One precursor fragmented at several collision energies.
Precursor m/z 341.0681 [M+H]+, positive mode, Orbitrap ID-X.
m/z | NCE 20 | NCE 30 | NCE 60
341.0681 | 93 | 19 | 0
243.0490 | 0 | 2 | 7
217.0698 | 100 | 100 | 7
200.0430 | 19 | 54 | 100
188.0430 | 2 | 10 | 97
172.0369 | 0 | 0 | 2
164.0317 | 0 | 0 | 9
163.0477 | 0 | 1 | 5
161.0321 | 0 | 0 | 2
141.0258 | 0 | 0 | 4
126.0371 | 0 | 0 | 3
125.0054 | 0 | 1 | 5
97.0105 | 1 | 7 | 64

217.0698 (C8H8F3N4+) rules the low-energy spectrum, and 200.0430 (C8H5F3N3+) rules the high-energy one.
1. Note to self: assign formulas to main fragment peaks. 217.0698 C8H8F3N4+; 200.0430 C8H5F3N3+; 188.0430 C7H5F3N3+; 97.0105 C5H5S+
2. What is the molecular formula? C14H11F3N4OS
3. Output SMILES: O=C(Cc1ccsc1)NCc1nnc2cc(C(F)(F)F)ccn12
